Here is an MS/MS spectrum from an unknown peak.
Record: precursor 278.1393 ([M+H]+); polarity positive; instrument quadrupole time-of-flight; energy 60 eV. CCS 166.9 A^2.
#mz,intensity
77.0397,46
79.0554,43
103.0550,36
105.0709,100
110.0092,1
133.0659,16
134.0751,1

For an [M+H]+ ion, the uncharged species has mass 278.1393 - 1.0073 = 277.1320 Da.
Mass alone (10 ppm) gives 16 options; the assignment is C15H19NO4, error +2.2 ppm, RDBE 7.
Reading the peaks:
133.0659 C9H9O+, loss of C6H11NO3
105.0709 C8H9+, loss of C7H11NO4
103.0550 C8H7+, loss of C7H13NO4
79.0554 C6H7+, loss of C9H13NO4
77.0397 C6H5+, loss of C9H15NO4; phenyl
Assign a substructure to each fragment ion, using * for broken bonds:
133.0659 *C(=O)c1ccc(C)c(C)c1
105.0709 *c1ccc(C)c(C)c1
103.0550 *c1ccc(C)c(C)c1
Best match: Cc1ccc(C(=O)N2CCC(O)(C(=O)O)CC2)cc1C [C15H19NO4]
